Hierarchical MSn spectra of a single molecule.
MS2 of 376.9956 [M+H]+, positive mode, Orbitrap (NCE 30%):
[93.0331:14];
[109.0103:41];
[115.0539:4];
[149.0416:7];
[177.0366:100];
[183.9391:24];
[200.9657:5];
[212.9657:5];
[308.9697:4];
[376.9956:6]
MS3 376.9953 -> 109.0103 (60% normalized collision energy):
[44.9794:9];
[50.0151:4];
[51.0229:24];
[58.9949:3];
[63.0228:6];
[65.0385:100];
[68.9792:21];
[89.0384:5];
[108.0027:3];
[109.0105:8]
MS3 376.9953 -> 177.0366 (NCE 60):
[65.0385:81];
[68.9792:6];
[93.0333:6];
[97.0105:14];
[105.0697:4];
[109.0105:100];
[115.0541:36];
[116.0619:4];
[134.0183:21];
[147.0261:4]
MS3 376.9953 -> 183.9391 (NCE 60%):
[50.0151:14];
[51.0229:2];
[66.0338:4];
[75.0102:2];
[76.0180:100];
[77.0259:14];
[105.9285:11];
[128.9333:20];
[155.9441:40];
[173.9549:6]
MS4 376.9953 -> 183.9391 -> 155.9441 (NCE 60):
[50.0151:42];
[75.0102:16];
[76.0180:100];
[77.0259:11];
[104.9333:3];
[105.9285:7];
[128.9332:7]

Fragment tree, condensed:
C16H14BrN2O2S+ -(C10H9BrN2O2)-> C6H5S+
C16H14BrN2O2S+ -(C6H5BrN2O)-> C10H9OS+
C16H14BrN2O2S+ -(C10H11NOS)-> C6H3BrNO+ -(CO)-> C5H3BrN+
Question: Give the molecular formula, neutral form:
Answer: C16H13BrN2O2S
Question: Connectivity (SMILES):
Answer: O=C(NCC(c1ccsc1)c1ccco1)c1cncc(Br)c1
